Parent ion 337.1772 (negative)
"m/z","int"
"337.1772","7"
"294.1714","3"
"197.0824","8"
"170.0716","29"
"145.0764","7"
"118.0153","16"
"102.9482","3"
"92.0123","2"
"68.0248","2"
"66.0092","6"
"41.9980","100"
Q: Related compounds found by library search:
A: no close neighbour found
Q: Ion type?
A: [M-H]-
Q: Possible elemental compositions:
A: C18H30N2S2 (-1.7 ppm), C18H22N6O (-3.1 ppm), C12H27ClN6O3 (+3.4 ppm), C18H27FN2OS (+4.9 ppm); 19 CHNOPSFCl formulas within 5 ppm
Q: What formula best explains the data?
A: C18H22N6O
Q: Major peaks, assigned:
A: 118.0153 C4N5-
Q: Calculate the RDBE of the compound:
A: 11
Q: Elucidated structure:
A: Cc1cccc(Nc2nc3nonc3nc2N2CCC(C)CC2)c1C
Q: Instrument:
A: Orbitrap ID-X
Q: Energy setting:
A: NCE 45%
